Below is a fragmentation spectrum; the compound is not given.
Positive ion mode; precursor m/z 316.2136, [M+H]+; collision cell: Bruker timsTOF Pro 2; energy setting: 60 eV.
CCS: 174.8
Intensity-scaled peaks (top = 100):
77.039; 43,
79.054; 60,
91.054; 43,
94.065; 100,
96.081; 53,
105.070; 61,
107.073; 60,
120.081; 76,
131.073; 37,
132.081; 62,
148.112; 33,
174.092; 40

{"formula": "C17H25N5O", "smiles": "CNC(=O)c1ccc(C2CCCCN2CCn2cccn2)n1C"}
